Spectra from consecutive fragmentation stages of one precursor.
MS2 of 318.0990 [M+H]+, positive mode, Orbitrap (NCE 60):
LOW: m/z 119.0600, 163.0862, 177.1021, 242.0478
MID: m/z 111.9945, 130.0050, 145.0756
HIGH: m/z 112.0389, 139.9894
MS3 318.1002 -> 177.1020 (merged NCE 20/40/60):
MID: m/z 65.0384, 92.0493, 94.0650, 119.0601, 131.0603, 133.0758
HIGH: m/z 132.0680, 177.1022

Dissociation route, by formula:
C16H17ClN3O2+ -(C6H4ClNO)-> C10H13N2O+
Which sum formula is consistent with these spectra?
C16H16ClN3O2
SMILES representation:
c1ccc(N2CCOCC2)c(NC(=O)c2cccnc2Cl)c1
